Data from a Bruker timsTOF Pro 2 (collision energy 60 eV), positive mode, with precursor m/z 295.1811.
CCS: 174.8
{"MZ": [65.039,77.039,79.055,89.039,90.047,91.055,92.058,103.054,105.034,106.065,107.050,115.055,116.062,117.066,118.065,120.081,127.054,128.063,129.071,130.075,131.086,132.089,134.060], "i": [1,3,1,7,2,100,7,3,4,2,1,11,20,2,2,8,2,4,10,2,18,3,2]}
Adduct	[M+H]+
Formula	C19H22N2O
Smiles	CN(C(=O)c1ccc(CN)cc1)C1CCc2ccccc2C1
